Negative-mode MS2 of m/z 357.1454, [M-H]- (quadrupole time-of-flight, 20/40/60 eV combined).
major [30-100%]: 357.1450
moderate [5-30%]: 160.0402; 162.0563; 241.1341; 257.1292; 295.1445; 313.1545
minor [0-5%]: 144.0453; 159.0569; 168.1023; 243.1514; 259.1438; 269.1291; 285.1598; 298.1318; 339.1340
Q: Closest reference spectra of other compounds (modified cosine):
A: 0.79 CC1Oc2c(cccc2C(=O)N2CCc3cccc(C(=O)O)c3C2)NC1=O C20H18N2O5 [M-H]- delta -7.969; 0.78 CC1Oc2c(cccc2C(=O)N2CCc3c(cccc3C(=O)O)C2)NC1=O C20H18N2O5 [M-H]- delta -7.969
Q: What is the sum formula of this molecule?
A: C19H22N2O5
Q: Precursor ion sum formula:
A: C19H21N2O5-
Q: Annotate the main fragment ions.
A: 313.1545 C18H21N2O3-; 295.1445 C18H19N2O2-; 257.1292 C15H17N2O2-; 241.1341 C15H17N2O-; 162.0563 C9H8NO2-; 160.0402 C9H6NO2-; 159.0569 C9H7N2O-; 144.0453 C9H6NO-
Q: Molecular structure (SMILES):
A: CC1Oc2c(cccc2C(=O)N2C(C(=O)O)CC3CCCCC32)NC1=O
